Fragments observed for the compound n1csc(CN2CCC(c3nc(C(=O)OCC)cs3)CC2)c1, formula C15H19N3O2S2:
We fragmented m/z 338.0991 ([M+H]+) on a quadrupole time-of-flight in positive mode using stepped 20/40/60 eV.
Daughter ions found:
[82.066=4 96.082=8 98.007=40 111.986=2 179.065=2 182.028=7 193.044=3 210.059=4 239.086=6 253.102=11 292.058=8 338.100=100]
Ion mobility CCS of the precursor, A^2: 175.8
